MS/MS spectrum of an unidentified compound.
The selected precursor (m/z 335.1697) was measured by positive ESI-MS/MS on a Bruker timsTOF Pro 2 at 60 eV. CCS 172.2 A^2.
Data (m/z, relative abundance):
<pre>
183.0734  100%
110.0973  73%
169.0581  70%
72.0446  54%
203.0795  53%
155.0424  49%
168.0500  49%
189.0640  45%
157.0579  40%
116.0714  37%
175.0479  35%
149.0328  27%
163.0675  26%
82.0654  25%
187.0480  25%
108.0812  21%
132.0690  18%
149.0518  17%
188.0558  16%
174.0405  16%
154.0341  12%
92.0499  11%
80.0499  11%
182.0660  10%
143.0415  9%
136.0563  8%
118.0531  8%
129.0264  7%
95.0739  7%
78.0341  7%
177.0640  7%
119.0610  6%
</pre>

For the [M+H]+ case the neutral comes to 335.1697 - 1.0073 = 334.1624 Da.
Elemental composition C14H21F3N4O2 (+2.3 ppm, RDBE 5), picked from 38 formulas within 10 ppm.
What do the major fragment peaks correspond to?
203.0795 C9H10F3N2+, loss of C5H12N2O2
189.0640 C8H8F3N2+, loss of C6H14N2O2
183.0734 C9H9F2N2+, loss of C5H13FN2O2
175.0479 C7H6F3N2+, loss of C7H16N2O2
149.0328 C5H4F3N2+, loss of C9H18N2O2
116.0714 C5H10NO2+, loss of C9H12F3N3
110.0973 C7H12N+, loss of C7H10F3N3O2
82.0654 C5H8N+, loss of C9H14F3N3O2
72.0446 C3H6NO+, loss of C11H16F3N3O
Taken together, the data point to 2-{4-[4-(trifluoromethyl)-1H-imidazol-2-yl]piperidin-1-yl}ethyl N,N-dimethylcarbamate (C14H21F3N4O2; C1(c2nc(C(F)(F)F)c[nH]2)CCN(CCOC(=O)N(C)C)CC1).
